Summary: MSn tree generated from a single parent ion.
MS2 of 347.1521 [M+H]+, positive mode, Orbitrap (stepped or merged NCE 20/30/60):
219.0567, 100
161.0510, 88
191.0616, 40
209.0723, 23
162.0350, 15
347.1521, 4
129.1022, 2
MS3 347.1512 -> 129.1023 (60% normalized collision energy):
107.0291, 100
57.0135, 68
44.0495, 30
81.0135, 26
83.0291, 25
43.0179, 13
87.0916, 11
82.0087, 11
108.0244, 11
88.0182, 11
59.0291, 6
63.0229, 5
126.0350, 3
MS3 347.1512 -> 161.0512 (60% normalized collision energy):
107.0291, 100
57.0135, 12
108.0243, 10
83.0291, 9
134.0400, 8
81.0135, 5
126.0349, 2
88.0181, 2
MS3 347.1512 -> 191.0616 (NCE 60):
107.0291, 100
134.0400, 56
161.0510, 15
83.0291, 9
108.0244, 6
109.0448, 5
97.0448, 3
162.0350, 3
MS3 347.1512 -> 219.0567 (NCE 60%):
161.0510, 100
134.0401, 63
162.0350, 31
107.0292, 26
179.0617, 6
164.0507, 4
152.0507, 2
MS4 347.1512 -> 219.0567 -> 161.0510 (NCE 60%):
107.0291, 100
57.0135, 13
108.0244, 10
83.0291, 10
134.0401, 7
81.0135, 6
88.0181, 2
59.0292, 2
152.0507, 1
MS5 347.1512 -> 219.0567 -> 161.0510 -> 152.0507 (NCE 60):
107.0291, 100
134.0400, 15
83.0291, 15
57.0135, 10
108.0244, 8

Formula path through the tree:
C17H20FN4O3+ -(C11H7FN2O2)-> C6H13N2O+
C17H20FN4O3+ -(C8H14N2O3)-> C9H6FN2+
C17H20FN4O3+ -(C7H12N2O2)-> C10H8FN2O+
C17H20FN4O3+ -(C6H12N2O)-> C11H8FN2O2+ -(C2H2O2)-> C9H6FN2+
{"formula": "C17H19FN4O3", "smiles": "CC(=O)N1CCN(C(=O)Cn2cnc3cc(F)c(C)cc3c2=O)CC1"}
